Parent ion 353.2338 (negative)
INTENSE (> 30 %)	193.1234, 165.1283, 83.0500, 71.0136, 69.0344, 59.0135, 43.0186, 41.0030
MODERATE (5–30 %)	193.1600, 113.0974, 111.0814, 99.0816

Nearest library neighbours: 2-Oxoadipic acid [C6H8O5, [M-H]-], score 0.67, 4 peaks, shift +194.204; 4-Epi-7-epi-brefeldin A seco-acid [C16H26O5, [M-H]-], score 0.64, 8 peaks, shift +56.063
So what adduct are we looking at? [M-H]-
Monoisotopic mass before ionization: 354.2406
Top-ranked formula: C20H34O5
What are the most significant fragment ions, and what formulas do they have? 165.1283 C11H17O-; 83.0500 C5H7O-; 59.0135 C2H3O2-; 43.0186 C2H3O-; 41.0030 C2HO-
Functional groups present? carboxylic acid, alcohol
SMILES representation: C(C)CCCC(O)C=CC1C(O)CC(O)C1CC=CCCCC(=O)O
Annotated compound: (Z)-7-[(1R,3R,5S)-3,5-dihydroxy-2-[(E,3S)-3-hydroxyoct-1-enyl]cyclopentyl]hept-5-enoic acid
List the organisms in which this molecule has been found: Larix sibirica, Homo sapiens and others
Which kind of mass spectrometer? Orbitrap ID-X
Collision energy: 60% (normalized)
